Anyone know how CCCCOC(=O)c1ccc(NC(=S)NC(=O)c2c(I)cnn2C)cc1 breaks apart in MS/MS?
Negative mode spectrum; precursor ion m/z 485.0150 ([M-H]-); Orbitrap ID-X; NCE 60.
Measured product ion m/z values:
mz: 41.9980 57.9751 126.9043 135.0318 161.0348 179.9307 206.9409 217.0976
int: 100 5 19 5 5 12 5 8
annotation: [CNO-] [CNS-] [I-] - - - [C4H4IN2-] -
